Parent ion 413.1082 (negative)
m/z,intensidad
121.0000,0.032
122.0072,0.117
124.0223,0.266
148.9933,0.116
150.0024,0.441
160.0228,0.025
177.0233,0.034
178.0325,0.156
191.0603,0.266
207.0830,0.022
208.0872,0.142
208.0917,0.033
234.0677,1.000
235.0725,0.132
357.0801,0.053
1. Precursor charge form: [M-H]-
2. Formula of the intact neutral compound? C23H18N4O2S
3. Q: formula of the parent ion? C23H17N4O2S-
4. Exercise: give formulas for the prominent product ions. 234.0677 C14H8N3O-, 208.0872 C13H10N3-, 178.0325 C9H8NOS-, 150.0024 C7H4NOS-, 124.0223 C6H6NS-
5. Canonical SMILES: O=C1CCSc2ccc(C(=O)Nc3cccc(-c4nc5ccccc5[nH]4)c3)cc2N1
6. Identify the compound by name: N-[3-(1H-1,3-benzodiazol-2-yl)phenyl]-4-oxo-2,3,4,5-tetrahydro-1,5-benzothiazepine-7-carboxamide
7. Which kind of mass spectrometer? Bruker timsTOF Pro 2
8. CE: 60 eV
9. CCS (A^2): 213.1
